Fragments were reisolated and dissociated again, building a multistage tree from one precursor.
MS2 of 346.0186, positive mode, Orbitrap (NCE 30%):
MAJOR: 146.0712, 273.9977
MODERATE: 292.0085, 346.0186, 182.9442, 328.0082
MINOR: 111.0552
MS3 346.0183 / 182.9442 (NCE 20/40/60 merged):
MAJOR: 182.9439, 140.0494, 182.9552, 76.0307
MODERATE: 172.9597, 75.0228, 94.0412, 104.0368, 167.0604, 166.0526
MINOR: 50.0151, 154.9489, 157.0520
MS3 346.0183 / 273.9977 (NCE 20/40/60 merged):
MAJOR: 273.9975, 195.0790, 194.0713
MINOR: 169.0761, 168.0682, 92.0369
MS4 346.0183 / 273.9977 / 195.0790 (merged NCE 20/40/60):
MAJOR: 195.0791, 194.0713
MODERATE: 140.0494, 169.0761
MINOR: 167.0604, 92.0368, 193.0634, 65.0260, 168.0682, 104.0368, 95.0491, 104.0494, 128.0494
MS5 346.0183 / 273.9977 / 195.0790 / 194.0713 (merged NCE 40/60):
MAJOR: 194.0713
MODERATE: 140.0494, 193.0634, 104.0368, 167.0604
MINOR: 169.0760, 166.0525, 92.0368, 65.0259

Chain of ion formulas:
C15H13BrN3O2+, minus C8H9N3O gives C7H4BrO+
C15H13BrN3O2+, minus C3H4O2 gives C12H9BrN3+, minus Br gives C12H9N3+, minus H gives C12H8N3+
How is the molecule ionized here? [M+H]+. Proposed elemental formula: C15H12BrN3O2. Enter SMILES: O=C1CCN(C(=O)c2ccc(Br)cc2)c2cnccc2N1.
